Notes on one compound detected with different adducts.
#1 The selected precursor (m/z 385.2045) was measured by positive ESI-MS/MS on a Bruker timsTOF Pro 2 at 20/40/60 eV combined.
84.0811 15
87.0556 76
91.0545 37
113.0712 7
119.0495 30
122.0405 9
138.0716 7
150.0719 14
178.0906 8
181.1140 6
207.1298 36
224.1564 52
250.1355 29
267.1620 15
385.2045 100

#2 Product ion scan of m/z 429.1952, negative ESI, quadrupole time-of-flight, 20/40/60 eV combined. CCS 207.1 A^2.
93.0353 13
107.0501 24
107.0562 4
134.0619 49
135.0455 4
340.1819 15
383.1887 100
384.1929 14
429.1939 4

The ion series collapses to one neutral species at 384.1972 from 385.2045 as [M+H]+, 384.1970 from 429.1952 as [M+HCOO]-.
formula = C21H25FN4O2
fragments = from the [M+HCOO]- precursor, 383.1887 C21H24FN4O2-; 340.1819 C20H23FN3O-; 107.0501 C7H7O-
smiles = O=C(NCCN1CCN(c2ccc(F)cc2)CC1)NC1COc2ccccc21
